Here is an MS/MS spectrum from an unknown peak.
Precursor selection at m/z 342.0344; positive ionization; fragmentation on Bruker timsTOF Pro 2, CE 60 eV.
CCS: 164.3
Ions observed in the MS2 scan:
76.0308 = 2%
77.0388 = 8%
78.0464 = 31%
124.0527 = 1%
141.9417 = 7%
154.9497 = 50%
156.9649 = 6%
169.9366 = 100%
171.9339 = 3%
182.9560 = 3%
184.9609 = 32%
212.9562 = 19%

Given [M+H]+, one obtains M = 342.0344 - 1.0073 = 341.0271 Da.
Elemental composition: C14H16BrNO4, +2.5 ppm, RDBE 7.
Interpretation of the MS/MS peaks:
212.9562 C8H6BrO2+, loss of C6H11NO2
184.9609 C7H6BrO+, loss of C7H11NO3
169.9366 C6H3BrO+, loss of C8H14NO3
154.9497 C6H4Br+, loss of C8H13NO4
78.0464 C6H6+, loss of C8H11BrNO4
Annotated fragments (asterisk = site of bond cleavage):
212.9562 *C(=O)c1cc(OC)ccc1Br
184.9609 *c1cc(OC)ccc1Br
169.9366 *Oc1ccc(Br)c(*)c1
154.9497 *c1ccc(Br)c(*)c1
Annotation: COc1ccc(Br)c(C(=O)NC2(C(=O)O)CCCC2)c1, C14H16BrNO4
